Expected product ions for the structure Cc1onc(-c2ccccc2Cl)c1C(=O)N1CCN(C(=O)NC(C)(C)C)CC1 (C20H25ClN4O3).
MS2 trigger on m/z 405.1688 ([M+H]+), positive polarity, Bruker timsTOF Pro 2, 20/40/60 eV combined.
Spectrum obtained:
strong (above 30% of base peak): 178.0063 [C9H5ClNO+]; 306.1013 [C15H17ClN3O2+] | medium (5-30%): 150.0118 [C8H5ClN+]; 220.0166 [C11H7ClNO2+]; 332.0802 [C16H15ClN3O3+]; 349.1091 [C16H18ClN4O3+]
Collision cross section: 286.9
